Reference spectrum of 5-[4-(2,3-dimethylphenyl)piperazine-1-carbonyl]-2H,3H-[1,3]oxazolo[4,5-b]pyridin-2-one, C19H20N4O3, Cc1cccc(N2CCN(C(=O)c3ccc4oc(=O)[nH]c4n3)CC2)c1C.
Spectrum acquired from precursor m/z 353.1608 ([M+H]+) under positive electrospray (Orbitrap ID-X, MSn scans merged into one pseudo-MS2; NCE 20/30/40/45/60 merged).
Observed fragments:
80.013 11
148.112 11
153.029 100
206.056 19
232.072 43
310.119 45
353.161 58
